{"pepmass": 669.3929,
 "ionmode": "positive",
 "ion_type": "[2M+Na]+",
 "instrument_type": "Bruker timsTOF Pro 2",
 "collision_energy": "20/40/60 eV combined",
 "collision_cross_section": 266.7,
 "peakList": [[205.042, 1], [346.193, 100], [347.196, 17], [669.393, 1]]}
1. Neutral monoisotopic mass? 323.2031
2. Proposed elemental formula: C17H29N3OS
3. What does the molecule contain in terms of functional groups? urea, piperidine, thiazole
4. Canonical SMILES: Cc1cnc(C(C)CNC(=O)N2CCC(C(C)(C)C)CC2)s1
5. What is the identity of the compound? 4-tert-butyl-N-[2-(5-methyl-1,3-thiazol-2-yl)propyl]piperidine-1-carboxamide
